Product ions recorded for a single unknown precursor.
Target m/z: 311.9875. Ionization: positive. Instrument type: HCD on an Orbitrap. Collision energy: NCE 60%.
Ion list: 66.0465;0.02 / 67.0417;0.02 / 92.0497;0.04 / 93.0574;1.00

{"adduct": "[M+H]+", "precursor_ion": "C12H11INO+", "formula": "C12H10INO", "name": "3-(4-iodophenoxymethyl)pyridine", "smiles": "Ic1ccc(OCc2cccnc2)cc1"}
